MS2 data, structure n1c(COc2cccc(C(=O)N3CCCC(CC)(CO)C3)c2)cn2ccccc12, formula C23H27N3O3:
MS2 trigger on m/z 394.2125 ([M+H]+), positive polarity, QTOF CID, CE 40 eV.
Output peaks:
mz,I(rel)
105.0454,0.065
131.0611,1.000
195.0927,0.070
223.0874,0.214
234.0795,0.060
251.0823,0.354
